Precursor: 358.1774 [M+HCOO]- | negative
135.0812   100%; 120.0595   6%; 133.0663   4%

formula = C18H23N3O2
smiles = CC(C)c1ccccc1OCCNC(=O)NCc1cccnc1
instrument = Bruker timsTOF Pro 2
collision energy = 60 eV
ccs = 204.9
